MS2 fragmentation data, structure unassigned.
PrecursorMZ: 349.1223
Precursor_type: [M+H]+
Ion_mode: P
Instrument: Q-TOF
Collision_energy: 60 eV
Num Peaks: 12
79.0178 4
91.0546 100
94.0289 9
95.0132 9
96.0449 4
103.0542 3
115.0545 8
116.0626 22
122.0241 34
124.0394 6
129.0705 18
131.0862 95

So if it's [M+H]+, the molecule itself is 349.1223 - 1.0073 = 348.1150 Da.
91 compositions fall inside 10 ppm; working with C17H20N2O4S (+1.9 ppm; RDBE 9).
Fragment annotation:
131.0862 C10H11+, loss of C7H10N2O4S
129.0705 C10H9+, loss of C7H12N2O4S
124.0394 C6H6NO2+, loss of C11H15NO2S
122.0241 C6H4NO2+, loss of C11H17NO2S
116.0626 C9H8+, loss of C8H13N2O4S
115.0545 C9H7+, loss of C8H14N2O4S
95.0132 C5H3O2+, loss of C12H18N2O2S
94.0289 C5H4NO+, loss of C12H17NO3S
91.0546 C7H7+, loss of C10H14N2O4S; benzyl/tropylium
The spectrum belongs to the C17H20N2O4S compound c12ccccc1CCCC2NC(=O)c1ccc(CNS(C)(=O)=O)o1.
